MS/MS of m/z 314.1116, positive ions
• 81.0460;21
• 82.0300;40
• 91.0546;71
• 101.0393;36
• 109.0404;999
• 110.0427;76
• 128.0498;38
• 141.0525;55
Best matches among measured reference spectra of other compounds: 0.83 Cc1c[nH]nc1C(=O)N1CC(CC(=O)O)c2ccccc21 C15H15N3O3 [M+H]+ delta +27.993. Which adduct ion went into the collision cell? [M+H]+. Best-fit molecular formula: C14H14F3N3O2. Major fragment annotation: 91.0546 C7H7+. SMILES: O=C(NC(CO)c1ccccc1C(F)(F)F)c1cnn(C)c1. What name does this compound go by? N-{2-hydroxy-1-[2-(trifluoromethyl)phenyl]ethyl}-1-methyl-1H-pyrazole-4-carboxamide. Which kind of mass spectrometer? Bruker timsTOF Pro 2. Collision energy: 60 eV. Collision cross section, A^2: 165.7.
